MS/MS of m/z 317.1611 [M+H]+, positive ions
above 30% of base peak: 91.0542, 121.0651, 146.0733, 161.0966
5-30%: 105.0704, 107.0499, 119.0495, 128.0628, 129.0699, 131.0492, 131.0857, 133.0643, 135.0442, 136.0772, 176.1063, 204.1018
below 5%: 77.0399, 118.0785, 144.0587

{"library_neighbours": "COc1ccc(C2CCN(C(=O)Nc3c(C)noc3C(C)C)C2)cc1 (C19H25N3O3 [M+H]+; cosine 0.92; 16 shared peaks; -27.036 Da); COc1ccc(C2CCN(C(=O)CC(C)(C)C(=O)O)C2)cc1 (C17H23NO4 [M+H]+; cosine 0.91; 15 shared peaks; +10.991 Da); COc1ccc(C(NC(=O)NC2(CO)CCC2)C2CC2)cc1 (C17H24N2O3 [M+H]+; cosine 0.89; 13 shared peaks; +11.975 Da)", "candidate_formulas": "C15H28Cl2F2 (+0.7 ppm), C16H20N4O3 (+0.9 ppm), C14H22F2N4S (+1.6 ppm), C11H23F3N4OS (-2.0 ppm), C10H21N8O2P (+4.2 ppm); 37 CHNOPSFCl formulas within 10 ppm", "formula": "C16H20N4O3", "fragments": "161.0966 C11H13O+; 121.0651 C8H9O+; 91.0542 C7H7+", "smiles": "COc1ccc(C2CCN(C(=O)NCc3nonc3C)C2)cc1", "instrument": "Bruker timsTOF Pro 2", "collision_energy": "40 eV", "ccs": "178.8"}
